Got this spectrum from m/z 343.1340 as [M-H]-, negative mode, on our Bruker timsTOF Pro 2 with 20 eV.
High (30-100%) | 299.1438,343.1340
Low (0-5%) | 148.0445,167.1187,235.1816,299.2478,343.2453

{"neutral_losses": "CO2 (carbon dioxide) to 299.1438", "formula": "C15H24N2O5S", "rdbe": "5", "smiles": "O=C(O)C1CCCN(S(=O)(=O)C2CN(C(=O)C3CCCC3)C2)C1"}
